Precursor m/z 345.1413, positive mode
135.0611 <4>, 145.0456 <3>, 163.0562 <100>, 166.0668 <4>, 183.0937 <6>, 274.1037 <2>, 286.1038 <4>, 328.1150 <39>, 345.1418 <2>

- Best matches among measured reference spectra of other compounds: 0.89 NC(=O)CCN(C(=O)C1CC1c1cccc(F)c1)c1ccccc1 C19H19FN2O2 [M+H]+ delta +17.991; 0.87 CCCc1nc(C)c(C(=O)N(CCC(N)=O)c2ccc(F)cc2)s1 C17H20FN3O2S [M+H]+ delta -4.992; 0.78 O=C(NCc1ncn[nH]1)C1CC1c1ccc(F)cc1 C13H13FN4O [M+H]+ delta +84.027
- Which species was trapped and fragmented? [M+H]+
- Calc. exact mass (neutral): 344.1336
- Formula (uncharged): C19H18F2N2O2
- Assign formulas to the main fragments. 328.1150 C19H16F2NO2+, 286.1038 C17H14F2NO+, 166.0668 C9H9FNO+
- What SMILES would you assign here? NC(=O)CCN(C(=O)C1CC1c1ccc(F)cc1)c1ccc(F)cc1
- Can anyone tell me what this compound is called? 3-[N-(4-fluorophenyl)-1-[2-(4-fluorophenyl)cyclopropyl]formamido]propanamide
- Instrument: Bruker timsTOF Pro 2
- Energy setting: 20 eV
- CCS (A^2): 179.8
